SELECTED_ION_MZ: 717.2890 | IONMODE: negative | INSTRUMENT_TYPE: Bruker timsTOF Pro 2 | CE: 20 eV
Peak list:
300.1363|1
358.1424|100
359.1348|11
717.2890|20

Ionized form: [2M-H]-. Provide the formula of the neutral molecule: C18H21N3O5. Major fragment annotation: 358.1424 C18H20N3O5-. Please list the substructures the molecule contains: carboxylic acid; amide; benzene ring; pyrazole. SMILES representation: C(Oc1cccc(NC(=O)c2cc(C)nn2C2CCOCC2)c1)C(=O)O.
